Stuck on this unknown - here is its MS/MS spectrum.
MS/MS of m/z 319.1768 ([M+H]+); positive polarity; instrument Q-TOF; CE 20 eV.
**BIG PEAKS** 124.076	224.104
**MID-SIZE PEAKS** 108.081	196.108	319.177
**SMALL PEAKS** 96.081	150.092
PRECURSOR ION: C16H23N4O3+
FORMULA: C16H22N4O3
RDBE: 8
SMILES: Cn1cccc1C1COCCN1Cc1cc(=O)n(C)c(=O)n1C
